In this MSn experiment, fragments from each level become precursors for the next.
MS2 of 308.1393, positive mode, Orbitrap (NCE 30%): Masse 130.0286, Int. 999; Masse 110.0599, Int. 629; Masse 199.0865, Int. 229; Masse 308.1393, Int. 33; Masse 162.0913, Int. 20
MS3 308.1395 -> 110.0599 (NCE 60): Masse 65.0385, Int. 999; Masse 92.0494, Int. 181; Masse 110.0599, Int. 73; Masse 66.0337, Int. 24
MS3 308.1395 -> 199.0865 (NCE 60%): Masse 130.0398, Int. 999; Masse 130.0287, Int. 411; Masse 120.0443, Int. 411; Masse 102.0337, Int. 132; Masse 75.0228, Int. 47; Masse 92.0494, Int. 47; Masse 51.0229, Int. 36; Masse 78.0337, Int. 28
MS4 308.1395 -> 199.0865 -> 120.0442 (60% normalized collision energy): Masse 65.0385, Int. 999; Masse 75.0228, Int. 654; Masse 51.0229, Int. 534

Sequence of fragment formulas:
C18H18N3O2+ -(C12H10N2O)-> C6H8NO+
C18H18N3O2+ -(C6H7NO)-> C12H11N2O+ -(C5H5N)-> C7H6NO+
Precursor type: [M+H]+. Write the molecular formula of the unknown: C18H17N3O2. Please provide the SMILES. Cc1cccc(OC2CCN(C(=O)c3ccc(C#N)cc3)C2)n1.
